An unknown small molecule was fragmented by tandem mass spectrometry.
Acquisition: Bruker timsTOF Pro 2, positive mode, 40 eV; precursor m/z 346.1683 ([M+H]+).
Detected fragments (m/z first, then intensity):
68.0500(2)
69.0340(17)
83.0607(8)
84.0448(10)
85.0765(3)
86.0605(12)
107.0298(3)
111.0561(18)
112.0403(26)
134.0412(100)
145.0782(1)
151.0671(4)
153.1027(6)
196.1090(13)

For [M+H]+ the neutral molecule weighs 346.1683 - 1.0073 = 345.1610.
49 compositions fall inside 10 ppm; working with C17H20FN5O2 (+2.7 ppm; RDBE 10).
My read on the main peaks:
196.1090 C9H14N3O2+, loss of C8H7FN2
134.0412 C8H5FN+, loss of C9H16N4O2
86.0605 C4H8NO+, loss of C13H13FN4O
84.0448 C4H6NO+, loss of C13H15FN4O
69.0340 C4H5O+, loss of C13H16FN5O
Compound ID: 1-[(4-cyano-2-fluorophenyl)methyl]-3-{3-[3-(propan-2-yl)-1,2,4-oxadiazol-5-yl]propyl}urea; molecular formula C17H20FN5O2; SMILES CC(C)c1noc(CCCNC(=O)NCc2ccc(C#N)cc2F)n1
